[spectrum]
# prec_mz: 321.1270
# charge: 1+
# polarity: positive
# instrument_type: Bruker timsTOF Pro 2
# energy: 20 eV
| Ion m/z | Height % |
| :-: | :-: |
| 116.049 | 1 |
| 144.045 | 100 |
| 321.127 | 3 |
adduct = [M+H]+
neutral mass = 320.1195
candidate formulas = C16H20N2O3S (+0.8 ppm), C16H18ClFN4 (-2.1 ppm), C13H24ClF3OS (+2.7 ppm), C13H18F6O2 (-4.3 ppm); 55 CHNOPSFCl formulas within 10 ppm
formula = C16H20N2O3S
fragments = 144.045 C9H6NO+
smiles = CN(C(=O)c1ccc2[nH]ccc2c1)C1CCCC1S(C)(=O)=O
